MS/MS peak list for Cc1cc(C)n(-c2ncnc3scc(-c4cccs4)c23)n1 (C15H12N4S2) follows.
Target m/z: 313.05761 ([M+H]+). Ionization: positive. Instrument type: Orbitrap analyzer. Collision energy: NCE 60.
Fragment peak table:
216.98897  999 | 97.07584  719 | 146.00574  619 | 173.01680  316 | 189.97789  288 | 56.04935  215 | 272.03122  190 | 269.02039  186 | 270.02774  127 | 313.05753  67 | 184.00890  65
